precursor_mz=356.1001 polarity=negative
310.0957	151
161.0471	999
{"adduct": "[M+HCOO]-", "formula": "C15H13N5O3", "precursor_ion": "C16H14N5O5-", "smiles": "COc1ccc(NC(=O)Nc2ccc3[nH]nnc(=O)c3c2)cc1", "instrument": "Orbitrap ID-X", "collision_energy": "NCE 20"}
